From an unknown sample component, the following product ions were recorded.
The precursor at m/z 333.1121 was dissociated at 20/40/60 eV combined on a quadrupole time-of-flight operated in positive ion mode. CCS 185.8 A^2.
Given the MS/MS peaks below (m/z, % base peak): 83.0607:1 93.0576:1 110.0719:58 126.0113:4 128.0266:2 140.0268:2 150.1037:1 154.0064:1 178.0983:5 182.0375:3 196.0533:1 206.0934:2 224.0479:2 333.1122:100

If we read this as [M+H]+, the neutral should be 333.1121 - 1.0073 = 332.1048 Da.
Mass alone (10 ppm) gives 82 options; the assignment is C16H17ClN4O2, error +2.5 ppm, RDBE 10.
Here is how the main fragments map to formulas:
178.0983 C9H12N3O+, loss of C7H6ClNO
126.0113 C6H5ClN+, loss of C10H13N3O2
110.0719 C5H8N3+, loss of C11H10ClNO2
Putative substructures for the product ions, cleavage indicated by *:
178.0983 *C1CCC(=O)N(c2cnn(C)c2)C1
126.0113 *Nc1ccc(Cl)cc1
110.0719 *CN(*)c1cnn(C)c1
Candidate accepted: N1(c2cnn(C)c2)CC(C(=O)Nc2ccc(Cl)cc2)CCC1=O, C16H17ClN4O2.
